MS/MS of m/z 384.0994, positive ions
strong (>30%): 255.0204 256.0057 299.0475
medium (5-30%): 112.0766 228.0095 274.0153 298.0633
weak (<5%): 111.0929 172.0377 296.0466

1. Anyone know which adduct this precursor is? [M+H]+
2. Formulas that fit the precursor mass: C12H19F6N3S2 (-0.9 ppm), C17H16F3N3O2S (+1.5 ppm), C19H15ClFN5O (-7.3 ppm), C17H13F4N3O3 (+7.4 ppm), C22H16F3NS (-9.0 ppm); 153 CHNOPSFCl formulas within 10 ppm
3. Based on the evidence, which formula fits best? C17H16F3N3O2S
4. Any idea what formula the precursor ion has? C17H17F3N3O2S+
5. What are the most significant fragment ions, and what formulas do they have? 299.0475 C13H10F3N2OS+; 256.0057 C11H5F3NOS+; 255.0204 C11H6F3N2S+
6. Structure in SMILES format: CC1(C)C(=O)NCCN1C(=O)c1csc(-c2cccc(C(F)(F)F)c2)n1
7. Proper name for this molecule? 3,3-dimethyl-4-{2-[3-(trifluoromethyl)phenyl]-1,3-thiazole-4-carbonyl}piperazin-2-one
8. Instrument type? Bruker timsTOF Pro 2
9. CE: 40 eV
10. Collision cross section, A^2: 190.2
